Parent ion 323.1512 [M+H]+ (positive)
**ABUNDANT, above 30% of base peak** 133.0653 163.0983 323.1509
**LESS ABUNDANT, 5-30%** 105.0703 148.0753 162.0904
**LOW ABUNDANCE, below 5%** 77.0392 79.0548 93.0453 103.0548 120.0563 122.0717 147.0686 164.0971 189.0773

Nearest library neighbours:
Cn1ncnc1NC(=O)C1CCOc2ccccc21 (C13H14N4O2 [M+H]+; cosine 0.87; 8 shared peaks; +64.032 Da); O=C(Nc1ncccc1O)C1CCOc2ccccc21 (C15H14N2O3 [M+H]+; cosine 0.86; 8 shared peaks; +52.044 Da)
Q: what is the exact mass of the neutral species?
322.1430
Formulas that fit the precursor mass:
C15H19FN4O3 (-0.6 ppm), C18H18N4O2 (+2.9 ppm), C12H20F2N4O4 (-4.2 ppm), C16H28Cl2O2 (-8.4 ppm), C11H23FN6S2 (+9.2 ppm); 38 CHNOPSFCl formulas within 10 ppm
Which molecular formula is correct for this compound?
C18H18N4O2
Key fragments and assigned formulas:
163.0983 C8H11N4+; 162.0904 C10H12NO+; 148.0753 C9H10NO+; 133.0653 C9H9O+; 105.0703 C8H9+; 103.0548 C8H7+; 79.0548 C6H7+
What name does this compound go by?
N-{1,3-dimethyl-1H-pyrazolo[3,4-b]pyridin-5-yl}-7-hydroxy-2,3-dihydro-1H-indene-1-carboxamide
Proposed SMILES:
c1ccc2c(c1O)C(C(=O)Nc1cnc3c(c1)c(C)nn3C)CC2
Instrument:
Bruker timsTOF Pro 2
Collision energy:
stepped 20/40/60 eV
